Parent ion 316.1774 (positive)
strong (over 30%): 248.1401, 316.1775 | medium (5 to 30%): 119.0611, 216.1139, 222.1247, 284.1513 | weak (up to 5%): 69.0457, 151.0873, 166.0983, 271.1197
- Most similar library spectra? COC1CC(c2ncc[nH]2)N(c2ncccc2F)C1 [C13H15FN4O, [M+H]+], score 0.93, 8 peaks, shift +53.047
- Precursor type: [M+H]+
- MONOISOTOPIC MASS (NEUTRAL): 315.1695
- What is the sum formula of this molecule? C16H21N5O2
- Composition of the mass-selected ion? C16H22N5O2+
- Which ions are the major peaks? 284.1513 C15H18N5O+; 248.1401 C13H18N3O2+; 222.1247 C11H16N3O2+; 216.1139 C12H14N3O+; 119.0611 C7H7N2+
- Can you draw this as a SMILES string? CCNC(=O)c1ccc(N2CC(OC)CC2c2ncc[nH]2)nc1
- Which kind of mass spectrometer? Bruker timsTOF Pro 2
- Energy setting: 20 eV
- CCS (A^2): 178.4
